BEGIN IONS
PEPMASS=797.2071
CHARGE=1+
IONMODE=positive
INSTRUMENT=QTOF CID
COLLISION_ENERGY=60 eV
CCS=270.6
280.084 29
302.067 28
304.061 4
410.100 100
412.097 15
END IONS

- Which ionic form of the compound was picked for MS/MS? [2M+Na]+
- So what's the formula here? C18H18ClN5O3
- Annotated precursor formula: C36H36Cl2N10NaO6+
- Propose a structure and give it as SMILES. O=C(CCc1nc(-c2ccoc2)no1)N1CCN(c2ncccc2Cl)CC1
